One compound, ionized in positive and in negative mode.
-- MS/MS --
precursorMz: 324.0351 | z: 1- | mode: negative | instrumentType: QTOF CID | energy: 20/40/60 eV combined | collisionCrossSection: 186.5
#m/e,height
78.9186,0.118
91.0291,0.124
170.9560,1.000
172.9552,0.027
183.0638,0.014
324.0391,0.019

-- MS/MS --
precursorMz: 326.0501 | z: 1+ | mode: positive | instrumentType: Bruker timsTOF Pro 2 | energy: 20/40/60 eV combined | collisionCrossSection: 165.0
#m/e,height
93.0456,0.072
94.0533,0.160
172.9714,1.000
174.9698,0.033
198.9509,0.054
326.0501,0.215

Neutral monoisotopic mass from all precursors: 325.0424 from 324.0351 as [M-H]-, 325.0428 from 326.0501 as [M+H]+.
What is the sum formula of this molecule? C13H16BrN3O2. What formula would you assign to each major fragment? from the [M-H]- precursor, 170.9560 C5H4BrN2-; 91.0291 C5H3N2-; 78.9186 Br-. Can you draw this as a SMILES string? CC1(C)OCC2CC21NC(=O)Nc1ccncc1Br.
